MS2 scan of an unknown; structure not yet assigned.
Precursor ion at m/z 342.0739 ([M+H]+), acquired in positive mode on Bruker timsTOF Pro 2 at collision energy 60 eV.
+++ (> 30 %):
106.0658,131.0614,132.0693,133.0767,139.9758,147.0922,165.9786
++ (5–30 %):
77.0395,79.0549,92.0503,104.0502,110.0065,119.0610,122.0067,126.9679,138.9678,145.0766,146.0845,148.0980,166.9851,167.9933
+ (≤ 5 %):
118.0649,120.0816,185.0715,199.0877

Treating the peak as [M+H]+ leaves a neutral of 342.0739 - 1.0073 = 341.0666 Da.
A 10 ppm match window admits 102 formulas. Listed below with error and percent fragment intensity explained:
C14H16FN3O2S2 -0.5 ppm, 97%
C15H20NO2PS2 -2.0 ppm, 96%
C11H14F3N3O4S +2.7 ppm, 99%
C17H15N3OS2 +2.8 ppm, 97%
Result: C17H15N3OS2 (+2.8 ppm, RDBE 12). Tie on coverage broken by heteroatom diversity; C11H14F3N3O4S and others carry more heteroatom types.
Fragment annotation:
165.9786 C7H4NS2+, loss of C10H12N2O
147.0922 C9H11N2+, loss of C8H5NOS2
133.0767 C8H9N2+, loss of C9H7NOS2
132.0693 C8H8N2+, loss of C9H8NOS2
131.0614 C8H7N2+, loss of C9H9NOS2
Possible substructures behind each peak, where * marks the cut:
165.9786 *c1cnc(-c2cccs2)s1
147.0922 *N1CCN(C)c2ccccc21
133.0767 *N1CCN(*)c2ccccc21
132.0693 *N1CCN(*)c2ccccc21
Correct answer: s1c(C(=O)N2CCN(C)c3ccccc32)cnc1-c1cccs1 with formula C17H15N3OS2
